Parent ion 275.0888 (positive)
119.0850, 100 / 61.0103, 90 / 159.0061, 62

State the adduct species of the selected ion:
[M+Na]+
Q: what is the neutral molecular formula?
C13H16O5
Molecular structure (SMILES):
O(C)C(=O)c1c(C(=O)OC)cc(C)c(C)c1OC
Instrument:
Orbitrap ID-X
CE:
NCE 60%
